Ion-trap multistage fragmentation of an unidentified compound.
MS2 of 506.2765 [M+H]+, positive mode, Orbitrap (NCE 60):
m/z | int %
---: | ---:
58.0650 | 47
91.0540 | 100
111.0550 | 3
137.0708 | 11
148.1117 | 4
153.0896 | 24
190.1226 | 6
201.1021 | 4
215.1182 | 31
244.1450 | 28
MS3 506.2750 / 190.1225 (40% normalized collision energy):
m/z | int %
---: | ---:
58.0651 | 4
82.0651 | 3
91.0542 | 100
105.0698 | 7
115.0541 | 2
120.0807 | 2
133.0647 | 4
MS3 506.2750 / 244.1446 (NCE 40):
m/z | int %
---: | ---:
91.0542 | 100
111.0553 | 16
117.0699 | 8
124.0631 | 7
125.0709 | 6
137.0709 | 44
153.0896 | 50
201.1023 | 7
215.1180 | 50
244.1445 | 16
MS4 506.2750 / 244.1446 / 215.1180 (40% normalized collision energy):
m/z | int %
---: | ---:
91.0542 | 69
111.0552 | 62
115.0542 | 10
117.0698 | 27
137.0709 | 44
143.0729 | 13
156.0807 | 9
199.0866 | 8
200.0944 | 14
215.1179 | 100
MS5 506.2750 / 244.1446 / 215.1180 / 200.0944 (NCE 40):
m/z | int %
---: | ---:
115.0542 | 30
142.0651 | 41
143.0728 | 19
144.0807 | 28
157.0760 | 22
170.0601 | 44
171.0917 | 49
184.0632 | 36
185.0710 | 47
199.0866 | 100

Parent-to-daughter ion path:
C28H36N5O4+, minus C16H20N4O3 gives C12H16NO+
C28H36N5O4+, minus C14H18N2O3 gives C14H18N3O+, minus CH3N gives C13H15N2O+, minus CH3 gives C12H12N2O+
Top-ranked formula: C28H35N5O4. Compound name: Capromorelin. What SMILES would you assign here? CN1N=C2CCN(C(=O)C(COCc3ccccc3)NC(=O)C(C)(C)N)CC2(Cc2ccccc2)C1=O.
